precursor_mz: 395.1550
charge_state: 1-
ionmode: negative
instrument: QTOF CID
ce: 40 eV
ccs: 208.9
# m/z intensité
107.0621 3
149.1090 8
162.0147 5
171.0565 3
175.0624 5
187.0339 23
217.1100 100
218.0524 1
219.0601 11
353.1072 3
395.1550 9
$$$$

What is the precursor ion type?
[M-H]-
What's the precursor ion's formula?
C21H23N4O2S-
m/z 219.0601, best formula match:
C11H11N2OS-
Formula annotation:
C21H24N4O2S
What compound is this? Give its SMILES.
COc1ccc(C)cc1-c1csc(NC(=O)c2cnn(C(C)C)c2C2CC2)n1
Name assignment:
5-cyclopropyl-N-[4-(2-methoxy-5-methylphenyl)-1,3-thiazol-2-yl]-1-(propan-2-yl)-1H-pyrazole-4-carboxamide
